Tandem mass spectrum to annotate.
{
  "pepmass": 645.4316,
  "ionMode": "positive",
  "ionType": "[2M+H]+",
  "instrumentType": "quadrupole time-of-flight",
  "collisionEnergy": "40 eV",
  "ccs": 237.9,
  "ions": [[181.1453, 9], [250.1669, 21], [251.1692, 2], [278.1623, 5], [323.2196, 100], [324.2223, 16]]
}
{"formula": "C15H26N6O2", "smiles": "N1(C(=O)NC(C)C(=O)N(C)C)CCn2c(C(C)C)nnc2C1C"}
